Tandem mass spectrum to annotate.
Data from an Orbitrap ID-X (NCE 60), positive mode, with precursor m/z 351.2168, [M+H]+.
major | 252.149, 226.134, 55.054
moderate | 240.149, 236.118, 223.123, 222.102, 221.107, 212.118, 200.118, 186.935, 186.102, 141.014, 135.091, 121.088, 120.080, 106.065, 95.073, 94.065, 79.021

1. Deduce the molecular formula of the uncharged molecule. C21H26N4O
2. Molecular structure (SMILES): Cc1ccccc1Nc1nccc(C2CCCN(C(=O)C3CCC3)C2)n1
